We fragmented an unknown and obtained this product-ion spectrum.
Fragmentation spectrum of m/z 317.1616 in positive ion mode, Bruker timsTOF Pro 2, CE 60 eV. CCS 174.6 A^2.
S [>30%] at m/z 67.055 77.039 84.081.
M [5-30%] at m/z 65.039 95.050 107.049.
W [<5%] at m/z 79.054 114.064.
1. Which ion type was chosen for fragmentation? [M+H]+
2. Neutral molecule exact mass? 316.1535
3. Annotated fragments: 84.081 C5H10N+, 77.039 C6H5+, 67.055 C5H7+
4. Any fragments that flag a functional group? 77.039 = phenyl
5. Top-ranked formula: C16H20N4O3
6. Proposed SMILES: N(C(=O)NCc1noc(C)n1)C1CCCC1Oc1ccccc1
